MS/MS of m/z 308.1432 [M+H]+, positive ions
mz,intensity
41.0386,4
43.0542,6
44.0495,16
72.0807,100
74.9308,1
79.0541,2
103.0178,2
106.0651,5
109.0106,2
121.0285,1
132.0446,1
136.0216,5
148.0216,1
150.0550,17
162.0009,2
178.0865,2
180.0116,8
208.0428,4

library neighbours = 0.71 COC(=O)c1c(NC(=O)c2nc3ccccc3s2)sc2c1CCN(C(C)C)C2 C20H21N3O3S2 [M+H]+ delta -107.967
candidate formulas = C15H18F5N (-0.1 ppm), C23H17N (-0.6 ppm), C8H21N9S2 (-0.7 ppm), C15H21N3O2S (+1.5 ppm), C12H22FN3O3S (-2.2 ppm); 15 CHNOPSFCl formulas within 5 ppm
formula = C15H21N3O2S
rdbe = 7
smiles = CCCN1CNC(=S)N(c2ccc(C(=O)OCC)cc2)C1
name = ethyl 4-(5-propyl-2-thioxo-1,3,5-triazinan-1-yl)benzoate
instrument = Orbitrap ID-X
collision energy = 60% (normalized)
